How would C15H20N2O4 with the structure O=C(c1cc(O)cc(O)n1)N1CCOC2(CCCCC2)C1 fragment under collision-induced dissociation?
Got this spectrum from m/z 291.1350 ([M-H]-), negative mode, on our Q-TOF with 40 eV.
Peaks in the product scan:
- above 30% of base peak: 291.136 [C15H19N2O4-] 110.024 [C5H4NO2-]
- 5-30%: 249.124 [C13H17N2O3-] 204.103 154.015
- below 5%: 109.017 [C5H3NO2-] 136.040 149.072 [C8H9N2O-] 175.051 [C9H7N2O2-] 162.093 [C10H12NO-] 92.051 [C6H6N-] 178.038 [C8H6N2O3-]
